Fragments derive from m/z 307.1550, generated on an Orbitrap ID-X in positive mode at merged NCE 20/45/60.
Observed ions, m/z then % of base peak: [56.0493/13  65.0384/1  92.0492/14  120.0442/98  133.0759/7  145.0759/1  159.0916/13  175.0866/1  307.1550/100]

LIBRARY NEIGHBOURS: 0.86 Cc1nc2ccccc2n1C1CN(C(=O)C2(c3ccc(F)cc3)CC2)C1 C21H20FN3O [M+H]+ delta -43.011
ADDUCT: [M+H]+
CANDIDATE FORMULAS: C8H16F2N10O (+0.2 ppm), C10H19F5N4O (-0.6 ppm), C18H18N4O (-1.1 ppm); 14 CHNOPSFCl formulas within 5 ppm
FORMULA: C18H18N4O
FRAGMENTS: 159.0916 C10H11N2+; 120.0442 C7H6NO+; 92.0492 C6H6N+
RDBE: 12
SMILES: c1cccc2nc(C)n(C3CN(C(=O)Cc4cccnc4)C3)c12
